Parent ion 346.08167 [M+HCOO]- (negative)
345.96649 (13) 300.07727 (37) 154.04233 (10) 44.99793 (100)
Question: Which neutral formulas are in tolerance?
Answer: C13H11F4N3O (-1.2 ppm), C13H12ClN7 (-2.7 ppm), C10H12FN5O5 (+4.1 ppm), C7H17Cl2N7O2 (+4.6 ppm); 25 CHNOPSFCl formulas within 5 ppm
Question: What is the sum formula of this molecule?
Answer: C13H11F4N3O
Question: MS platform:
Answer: Orbitrap ID-X
Question: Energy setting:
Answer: NCE 20%
